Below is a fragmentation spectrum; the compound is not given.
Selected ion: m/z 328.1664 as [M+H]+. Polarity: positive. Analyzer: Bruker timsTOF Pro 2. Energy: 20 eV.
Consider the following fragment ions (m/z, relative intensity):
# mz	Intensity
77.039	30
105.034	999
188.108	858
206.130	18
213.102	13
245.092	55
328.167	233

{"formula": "C18H21N3O3", "smiles": "O=C(c1ccccc1)N1CCCCC1c1nnc(C2CCCO2)o1", "name": "1-benzoyl-2-{5-[(2R)-oxolan-2-yl]-1,3,4-oxadiazol-2-yl}piperidine"}
